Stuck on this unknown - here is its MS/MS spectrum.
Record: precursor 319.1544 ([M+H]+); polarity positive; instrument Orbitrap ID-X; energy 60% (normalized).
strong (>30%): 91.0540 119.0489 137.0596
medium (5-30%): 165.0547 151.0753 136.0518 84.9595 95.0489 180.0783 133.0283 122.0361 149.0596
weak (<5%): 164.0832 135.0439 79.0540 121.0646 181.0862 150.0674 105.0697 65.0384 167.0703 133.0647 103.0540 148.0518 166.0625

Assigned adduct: [M+H]+. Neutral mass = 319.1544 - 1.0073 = 318.1471 Da.
Q: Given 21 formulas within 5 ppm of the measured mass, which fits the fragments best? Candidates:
C11H22N6O3S -0.9 ppm, 95%
C18H22O5 +1.3 ppm, 97%
C12H23N4O4P +4.5 ppm, 95%
Candidate C18H22O5 preferred (+1.3 ppm, RDBE 8); candidates such as C11H22N6O3S achieve the same coverage only with more heteroatom kinds.
With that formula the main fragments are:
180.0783 C10H12O3+, loss of C8H11O2
165.0547 C9H9O3+, loss of C9H14O2
151.0753 C9H11O2+, loss of C9H12O3
137.0596 C8H9O2+, loss of C10H14O3
136.0518 C8H8O2+, loss of C10H15O3
133.0283 C8H5O2+, loss of C10H18O3
119.0489 C8H7O+, loss of C10H16O4
95.0489 C6H7O+, loss of C12H16O4
91.0540 C7H7+, loss of C11H16O5; benzyl/tropylium
Substructure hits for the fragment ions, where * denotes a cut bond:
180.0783 *Cc1cc(OC)c(OC)c(OC)c1
165.0547 *c1cc(OC)c(OC)c(OC)c1
151.0753 *CCc1ccc(OC)c(O)c1
137.0596 *Cc1ccc(OC)c(O)c1
Pretty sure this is Erianin, C18H22O5, SMILES COc1ccc(CCc2cc(OC)c(OC)c(OC)c2)cc1O.
What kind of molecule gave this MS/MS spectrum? Stilbenes
Organisms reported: Dendrobium chrysotoxum, Dendrobium thyrsiflorum, Dendrobium officinale
